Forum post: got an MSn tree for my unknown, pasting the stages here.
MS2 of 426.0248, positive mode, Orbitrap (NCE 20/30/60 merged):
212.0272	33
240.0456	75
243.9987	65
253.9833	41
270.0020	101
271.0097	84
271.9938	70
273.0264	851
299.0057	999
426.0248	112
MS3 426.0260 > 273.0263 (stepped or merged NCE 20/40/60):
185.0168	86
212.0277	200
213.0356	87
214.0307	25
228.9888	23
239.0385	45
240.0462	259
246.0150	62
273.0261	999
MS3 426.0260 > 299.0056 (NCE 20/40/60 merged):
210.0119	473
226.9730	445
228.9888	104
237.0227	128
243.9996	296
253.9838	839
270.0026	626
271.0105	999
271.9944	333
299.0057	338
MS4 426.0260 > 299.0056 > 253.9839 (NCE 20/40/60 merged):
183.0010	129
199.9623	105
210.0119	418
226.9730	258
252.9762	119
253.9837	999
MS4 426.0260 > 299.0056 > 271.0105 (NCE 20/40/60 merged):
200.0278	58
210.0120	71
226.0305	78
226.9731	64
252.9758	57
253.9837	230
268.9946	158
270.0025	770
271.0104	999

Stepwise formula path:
C19H13ClN5OS2+ -(C7H4ClNO)-> C12H9N4S2+
C19H13ClN5OS2+ -(C6H6ClN)-> C13H7N4OS2+ -(CH3NO)-> C12H4N3S2+
C19H13ClN5OS2+ -(C6H6ClN)-> C13H7N4OS2+ -(CO)-> C12H7N4S2+
- Precursor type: [M+H]+
- What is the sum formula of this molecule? C19H12ClN5OS2
- Molecular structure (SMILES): N#Cc1c(N)nc2sc(C(=O)Nc3ccc(Cl)cc3)c(N)c2c1-c1cccs1
